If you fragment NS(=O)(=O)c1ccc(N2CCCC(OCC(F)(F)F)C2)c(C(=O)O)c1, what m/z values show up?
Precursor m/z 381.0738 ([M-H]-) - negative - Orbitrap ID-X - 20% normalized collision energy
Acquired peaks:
Big peaks (over 30%): m/z 237.0697, 317.0771
Mid-size peaks (5 to 30%): m/z 68.9953, 99.0058, 381.0735
